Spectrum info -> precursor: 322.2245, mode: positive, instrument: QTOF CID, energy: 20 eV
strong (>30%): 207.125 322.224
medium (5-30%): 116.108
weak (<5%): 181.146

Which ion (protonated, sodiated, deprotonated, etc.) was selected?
[M+H]+
Based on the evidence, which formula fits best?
C16H27N5O2
Compound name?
2-(2-hydroxyethyl)-N-[3-(propan-2-yl)-5H,6H,7H,8H-[1,2,4]triazolo[4,3-a]pyridin-6-yl]pyrrolidine-1-carboxamide
Structure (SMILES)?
CC(C)c1nnc2n1CC(NC(=O)N1CCCC1CCO)CC2
